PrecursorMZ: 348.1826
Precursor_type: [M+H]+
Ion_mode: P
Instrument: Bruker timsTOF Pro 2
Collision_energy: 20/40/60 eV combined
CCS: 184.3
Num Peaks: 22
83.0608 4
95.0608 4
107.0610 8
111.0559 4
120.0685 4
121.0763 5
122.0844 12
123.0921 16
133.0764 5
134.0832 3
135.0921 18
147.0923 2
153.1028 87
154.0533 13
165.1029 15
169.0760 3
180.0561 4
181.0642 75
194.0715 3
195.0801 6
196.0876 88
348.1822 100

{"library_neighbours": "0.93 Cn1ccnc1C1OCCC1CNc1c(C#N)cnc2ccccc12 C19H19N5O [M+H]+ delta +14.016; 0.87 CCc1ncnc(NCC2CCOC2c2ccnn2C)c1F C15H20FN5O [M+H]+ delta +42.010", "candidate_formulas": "C20H21N5O (+2.1 ppm), C16H26FNO6 (+2.6 ppm), C16H29NO5S (-3.8 ppm); 40 CHNOPSFCl formulas within 10 ppm", "formula": "C20H21N5O", "smiles": "C1(c2nccn2C)OCCC1CNc1c(C#N)cnc2ccc(C)cc12"}
